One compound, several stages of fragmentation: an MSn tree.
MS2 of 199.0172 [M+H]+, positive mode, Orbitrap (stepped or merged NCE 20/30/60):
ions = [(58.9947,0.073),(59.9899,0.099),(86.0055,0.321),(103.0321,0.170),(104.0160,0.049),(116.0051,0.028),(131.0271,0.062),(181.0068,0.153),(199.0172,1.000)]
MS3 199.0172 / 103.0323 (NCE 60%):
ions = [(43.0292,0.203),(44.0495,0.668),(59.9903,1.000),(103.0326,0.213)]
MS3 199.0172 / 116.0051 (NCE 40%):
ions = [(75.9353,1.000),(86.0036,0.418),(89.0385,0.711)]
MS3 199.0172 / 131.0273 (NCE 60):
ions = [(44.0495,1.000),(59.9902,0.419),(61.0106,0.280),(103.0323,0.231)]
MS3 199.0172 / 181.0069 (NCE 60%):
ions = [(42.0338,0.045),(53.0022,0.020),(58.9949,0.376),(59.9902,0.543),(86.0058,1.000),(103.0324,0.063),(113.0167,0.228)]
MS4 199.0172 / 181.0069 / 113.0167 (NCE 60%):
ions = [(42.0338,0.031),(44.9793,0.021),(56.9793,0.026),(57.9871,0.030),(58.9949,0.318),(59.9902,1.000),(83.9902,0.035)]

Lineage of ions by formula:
C7H7N2O3S+, minus H2O gives C7H5N2O2S+, minus C3O2 gives C4H5N2S+
Write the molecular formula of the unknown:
C7H6N2O3S
Canonical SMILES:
O=C(O)c1cnc2n(c1=O)CCS2
